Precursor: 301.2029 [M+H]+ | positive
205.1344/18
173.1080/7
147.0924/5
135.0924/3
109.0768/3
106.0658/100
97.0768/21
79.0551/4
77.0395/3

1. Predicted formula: C17H24N4O
2. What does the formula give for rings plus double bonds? 8
3. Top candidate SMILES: COC1CC(c2nc(C)c(C)[nH]2)N(Cc2cccnc2C)C1
4. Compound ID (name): 3-{[(2S,4R)-2-(4,5-dimethyl-1H-imidazol-2-yl)-4-methoxypyrrolidin-1-yl]methyl}-2-methylpyridine
5. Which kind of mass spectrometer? Bruker timsTOF Pro 2
6. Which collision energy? 40 eV
7. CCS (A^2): 165.8
